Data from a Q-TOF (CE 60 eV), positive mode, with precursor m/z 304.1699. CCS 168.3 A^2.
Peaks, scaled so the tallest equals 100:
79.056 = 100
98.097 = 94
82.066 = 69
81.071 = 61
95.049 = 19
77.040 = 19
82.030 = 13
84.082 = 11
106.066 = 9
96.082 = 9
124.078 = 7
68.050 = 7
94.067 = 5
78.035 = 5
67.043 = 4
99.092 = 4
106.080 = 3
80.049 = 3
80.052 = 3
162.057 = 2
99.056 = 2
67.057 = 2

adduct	[M+H]+
candidate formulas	C11H19F2N7O (+2.3 ppm), C13H25N3O3S (+3.2 ppm), C13H25F4NS (-5.8 ppm), C10H23F2N3O5 (+6.7 ppm); 19 CHNOPSFCl formulas within 10 ppm
formula	C13H25N3O3S
fragments	98.097 C6H12N+; 95.049 C6H7O+; 84.082 C5H10N+; 82.066 C5H8N+; 82.030 C4H4NO+; 81.071 C6H9+; 79.056 C6H7+; 77.040 C6H5+
rdbe	3
name	N-(hex-5-en-3-yl)-4-(sulfamoylmethyl)piperidine-1-carboxamide
smiles	C=CCC(CC)NC(=O)N1CCC(CS(N)(=O)=O)CC1
